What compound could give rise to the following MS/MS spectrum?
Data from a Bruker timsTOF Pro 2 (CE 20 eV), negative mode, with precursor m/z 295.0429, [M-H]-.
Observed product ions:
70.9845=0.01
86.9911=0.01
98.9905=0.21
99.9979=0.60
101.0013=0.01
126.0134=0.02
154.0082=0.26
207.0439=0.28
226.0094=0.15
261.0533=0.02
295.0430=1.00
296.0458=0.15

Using [M-H]-, the arithmetic 295.0429 + 1.0073 gives 296.0502 Da for M.
Formula: C12H13ClN4OS, +1.1 ppm, RDBE 8 (one of 62 candidates at 10 ppm).
The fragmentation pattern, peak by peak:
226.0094 C10H9ClNOS-, loss of C2H3N3
154.0082 C5H4N3OS-, loss of C7H8ClN
99.9979 C2H2N3S-, loss of C10H10ClNO
98.9905 C4H3OS-, loss of C8H9ClN4
Annotated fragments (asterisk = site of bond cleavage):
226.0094 *SC(C)C(=O)NCc1ccc(Cl)cc1
154.0082 *C(=O)C(C)Sc1nnc[nH]1
99.9979 *Sc1nnc[nH]1
Candidate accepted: CC(Sc1nnc[nH]1)C(=O)NCc1ccc(Cl)cc1, C12H13ClN4OS.
